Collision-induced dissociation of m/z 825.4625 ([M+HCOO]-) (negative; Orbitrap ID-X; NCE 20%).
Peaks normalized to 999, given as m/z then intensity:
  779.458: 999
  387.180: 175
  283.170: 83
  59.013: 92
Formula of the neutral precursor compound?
C42H68O13
Structure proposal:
CC1OC(OC2CCC3(C)C(CCC4(C)C3C=CC3=C5CC(C)(C)CCC5(CO)C(O)CC34C)C2(C)CO)C(O)C(OC2OC(CO)C(O)C(O)C2O)C1O
What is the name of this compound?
saikosaponin B
Reported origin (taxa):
Bupleurum falcatum, Bupleurum smithii, Bupleurum chinense
